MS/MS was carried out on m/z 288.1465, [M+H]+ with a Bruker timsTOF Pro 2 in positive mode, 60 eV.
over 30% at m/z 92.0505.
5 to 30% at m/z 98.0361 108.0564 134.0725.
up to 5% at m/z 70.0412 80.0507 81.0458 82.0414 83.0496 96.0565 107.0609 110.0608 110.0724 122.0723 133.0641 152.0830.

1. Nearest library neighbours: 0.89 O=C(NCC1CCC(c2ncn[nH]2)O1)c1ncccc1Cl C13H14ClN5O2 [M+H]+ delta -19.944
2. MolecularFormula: C14H17N5O2
3. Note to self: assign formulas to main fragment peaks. 134.0725 C7H8N3+; 108.0564 C5H6N3+; 98.0361 C3H4N3O+; 96.0565 C4H6N3+; 92.0505 C6H6N+; 80.0507 C5H6N+
4. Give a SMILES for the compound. Cc1cccnc1C(=O)NCC1CCC(c2ncn[nH]2)O1
5. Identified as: 3-methyl-N-{[(2R,5S)-5-(1H-1,2,4-triazol-5-yl)oxolan-2-yl]methyl}pyridine-2-carboxamide
